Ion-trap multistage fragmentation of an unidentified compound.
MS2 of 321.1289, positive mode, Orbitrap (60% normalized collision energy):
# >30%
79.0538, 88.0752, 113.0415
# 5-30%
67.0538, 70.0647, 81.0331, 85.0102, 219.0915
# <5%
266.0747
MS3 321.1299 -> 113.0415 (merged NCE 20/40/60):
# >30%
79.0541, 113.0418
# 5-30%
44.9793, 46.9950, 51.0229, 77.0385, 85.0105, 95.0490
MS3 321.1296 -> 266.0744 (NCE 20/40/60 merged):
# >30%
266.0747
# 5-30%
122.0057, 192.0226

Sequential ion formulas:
C13H25N2O3S2+ -(C7H16N2O3S)-> C6H9S+
C13H25N2O3S2+ -(C4H7)-> C9H18N2O3S2+
{"adduct": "[M+H]+", "formula": "C13H24N2O3S2", "smiles": "O=S(=O)(NCC1(N2CCOCC2)CCSCC1)C1CC1"}
